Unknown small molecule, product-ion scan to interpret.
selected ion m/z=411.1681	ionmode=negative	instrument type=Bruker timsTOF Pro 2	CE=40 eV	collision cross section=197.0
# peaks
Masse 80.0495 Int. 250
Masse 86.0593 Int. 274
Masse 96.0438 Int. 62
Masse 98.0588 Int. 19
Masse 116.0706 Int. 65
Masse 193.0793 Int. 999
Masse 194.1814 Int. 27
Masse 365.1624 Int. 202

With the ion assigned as [M+HCOO]-, the free molecule has mass 411.1681 - 44.9982 = 366.1699.
Mass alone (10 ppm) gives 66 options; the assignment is C19H27ClN2O3, error -3.1 ppm, RDBE 7.
Annotated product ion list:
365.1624 C19H26ClN2O3-, loss of formic acid from the adduct (CH2O2)
193.0793 C12H14Cl-, loss of C8H14N2O5
116.0706 C5H10NO2-, loss of C15H18ClNO3
96.0438 C5H6NO-, loss of C15H22ClNO4
86.0593 C4H8NO-, loss of C16H20ClNO4
80.0495 C5H6N-, loss of C15H22ClNO5
Annotation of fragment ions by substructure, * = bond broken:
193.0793 *C1(c2cccc(Cl)c2)CCCCC1
116.0706 *N1CCOC(CO)C1
96.0438 *CC1CN(*)CCO1
86.0593 *C1CN(*)CCO1
The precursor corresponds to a C19H27ClN2O3 species with structure O=C(NCC1(c2cccc(Cl)c2)CCCCC1)N1CCOC(CO)C1.
